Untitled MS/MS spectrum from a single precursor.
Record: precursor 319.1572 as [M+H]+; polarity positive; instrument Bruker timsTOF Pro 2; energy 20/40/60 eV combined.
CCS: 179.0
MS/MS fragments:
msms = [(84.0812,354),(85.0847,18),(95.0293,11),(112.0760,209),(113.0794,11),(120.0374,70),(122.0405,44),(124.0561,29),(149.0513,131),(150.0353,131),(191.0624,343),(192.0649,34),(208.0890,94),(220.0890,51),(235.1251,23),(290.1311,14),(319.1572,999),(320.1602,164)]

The [M+H]+ assignment implies a neutral mass of 319.1572 - 1.0073 = 318.1499 Da.
formula_candidates=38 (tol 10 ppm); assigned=C16H19FN4O2; error=+2.3 ppm; rdbe=9
Annotated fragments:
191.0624 C10H8FN2O+, loss of C6H12N2O
150.0353 C8H5FNO+, loss of C8H15N3O
149.0513 C8H6FN2+, loss of C8H14N2O2
112.0760 C6H10NO+, loss of C10H10FN3O
84.0812 C5H10N+, loss of C11H10FN3O2; tetrahydropyridinium (piperidine type)
Fragment-to-structure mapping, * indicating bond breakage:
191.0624 *C(c1noc(C)n1)c1ccccc1F
150.0353 *C(=O)NC(*)c1ccccc1F
112.0760 *C(=O)C1CCCNC1
84.0812 *C1CCCNC1
Hence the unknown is Cc1nc(C(NC(=O)C2CCCNC2)c2ccccc2F)no1, corresponding to C16H19FN4O2.
